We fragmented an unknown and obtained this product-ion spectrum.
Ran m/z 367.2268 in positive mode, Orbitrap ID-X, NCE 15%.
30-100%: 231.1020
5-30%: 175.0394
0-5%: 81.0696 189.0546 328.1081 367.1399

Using [M+H]+, the arithmetic 367.2268 - 1.0073 gives 366.2195 Da for M.
Even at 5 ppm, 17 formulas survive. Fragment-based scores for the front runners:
C24H30O3 +0.1 ppm, 99%
C22H32F2S +0.7 ppm, 99%
C17H30N6OS -1.8 ppm, 99%
Parsimony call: C24H30O3 (+0.1 ppm, RDBE 10) beats C22H32F2S, which covers the fragments equally but needs more heteroatom kinds.
Candidate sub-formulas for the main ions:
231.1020 C14H15O3+, loss of C10H16
175.0394 C10H7O3+, loss of C14H24
What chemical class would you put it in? Prenol lipids / Terpene lactones
Which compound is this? O-geranylosthenol, C24H30O3, SMILES CC(C)=CCCC(C)=CCOc1ccc2ccc(=O)oc2c1CC=C(C)C.
